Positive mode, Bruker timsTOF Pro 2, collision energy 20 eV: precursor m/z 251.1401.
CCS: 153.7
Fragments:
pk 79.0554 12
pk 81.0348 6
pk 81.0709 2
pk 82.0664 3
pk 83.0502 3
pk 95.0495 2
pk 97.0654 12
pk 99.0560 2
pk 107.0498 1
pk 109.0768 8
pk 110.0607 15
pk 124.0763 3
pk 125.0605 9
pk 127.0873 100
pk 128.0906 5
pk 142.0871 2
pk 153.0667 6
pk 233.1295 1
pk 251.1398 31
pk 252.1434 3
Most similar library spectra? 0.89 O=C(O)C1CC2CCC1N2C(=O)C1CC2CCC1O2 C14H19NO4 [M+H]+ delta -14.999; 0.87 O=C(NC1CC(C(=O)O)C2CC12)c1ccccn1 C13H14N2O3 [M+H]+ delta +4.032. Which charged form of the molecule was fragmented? [M+H]+. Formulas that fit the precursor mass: C12H23ClO3 (-3.0 ppm), C13H18N2O3 (+4.3 ppm), C11H20F2N2S (+5.2 ppm), C11H15FN6 (-5.6 ppm), C13H18F4 (-6.6 ppm); 10 CHNOPSFCl formulas within 10 ppm. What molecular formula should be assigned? C13H18N2O3. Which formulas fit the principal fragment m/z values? 127.0873 C6H11N2O+; 97.0654 C6H9O+; 79.0554 C6H7+. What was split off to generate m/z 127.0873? C7H8O2. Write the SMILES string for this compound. C1CC(c2noc(C3CC4CCC3O4)n2)CCO1.
